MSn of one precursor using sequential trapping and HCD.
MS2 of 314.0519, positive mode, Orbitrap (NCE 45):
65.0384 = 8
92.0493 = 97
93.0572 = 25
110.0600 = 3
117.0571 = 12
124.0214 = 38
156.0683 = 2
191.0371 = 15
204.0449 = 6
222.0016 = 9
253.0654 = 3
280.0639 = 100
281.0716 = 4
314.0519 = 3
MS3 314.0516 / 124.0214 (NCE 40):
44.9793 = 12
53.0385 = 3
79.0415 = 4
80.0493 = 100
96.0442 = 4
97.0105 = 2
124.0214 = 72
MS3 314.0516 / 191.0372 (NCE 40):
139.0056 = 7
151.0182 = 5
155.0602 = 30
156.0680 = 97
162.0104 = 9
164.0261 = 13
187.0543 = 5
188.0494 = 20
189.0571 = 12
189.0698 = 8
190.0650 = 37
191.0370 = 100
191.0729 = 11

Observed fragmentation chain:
C16H13ClN3S+, minus C10H7ClN2 gives C6H6NS+
C16H13ClN3S+, minus C6H5NS gives C10H8ClN2+
1. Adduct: [M+H]+
2. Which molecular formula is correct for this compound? C16H12ClN3S
3. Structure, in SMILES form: Clc1ccc(-c2ccc(SCc3cccnc3)nn2)cc1
